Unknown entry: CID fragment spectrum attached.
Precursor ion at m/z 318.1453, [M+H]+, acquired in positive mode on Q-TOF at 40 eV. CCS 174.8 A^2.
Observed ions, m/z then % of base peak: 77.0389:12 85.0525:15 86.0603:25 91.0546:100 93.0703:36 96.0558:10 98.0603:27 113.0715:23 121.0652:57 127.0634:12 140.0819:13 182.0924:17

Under [M+H]+, neutral M equals 318.1453 - 1.0073 = 317.1380 Da.
The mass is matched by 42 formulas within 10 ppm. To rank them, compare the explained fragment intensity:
C9H19N9O2S -0.7 ppm, 100%
C16H19N3O4 +1.5 ppm, 100%
C13H20FN3O5 -2.1 ppm, 100%
C11H20ClN7O2 +4.2 ppm, 100%
C10H20N7O3P +4.7 ppm, 100%
Coverage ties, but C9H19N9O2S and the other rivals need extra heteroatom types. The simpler C16H19N3O4 is right (+1.5 ppm; RDBE 9).
Reading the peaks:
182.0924 C8H12N3O2+, loss of C8H8O2
140.0819 C6H10N3O+, loss of C10H10O3
121.0652 C8H9O+, loss of C8H11N3O3
113.0715 C5H9N2O+, loss of C11H11NO3
98.0603 C5H8NO+, loss of C11H12N2O3
93.0703 C7H9+, loss of C9H11N3O4
91.0546 C7H7+, loss of C9H13N3O4
86.0603 C4H8NO+, loss of C12H12N2O3
85.0525 C4H7NO+, loss of C12H13N2O3
Proposed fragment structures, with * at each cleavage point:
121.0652 *COc1ccc(C)cc1
113.0715 *CC(*)c1noc(C)n1
93.0703 *c1ccc(C)cc1
91.0546 *c1ccc(C)cc1
This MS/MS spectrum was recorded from Cc1ccc(OCC(=O)N2CCOC(c3noc(C)n3)C2)cc1, which has the formula C16H19N3O4.
